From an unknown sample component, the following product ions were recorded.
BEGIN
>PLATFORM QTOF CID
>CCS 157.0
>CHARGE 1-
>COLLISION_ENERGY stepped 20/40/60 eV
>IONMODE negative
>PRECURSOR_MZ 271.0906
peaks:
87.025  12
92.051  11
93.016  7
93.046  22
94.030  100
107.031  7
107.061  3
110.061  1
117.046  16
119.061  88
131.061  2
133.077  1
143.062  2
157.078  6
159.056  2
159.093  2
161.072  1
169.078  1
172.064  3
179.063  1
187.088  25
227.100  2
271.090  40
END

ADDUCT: [M-H]-
FORMULA: C12H14F2N2O3
SMILES: CC1(C(F)F)CN(c2ncccc2C(=O)O)CCO1
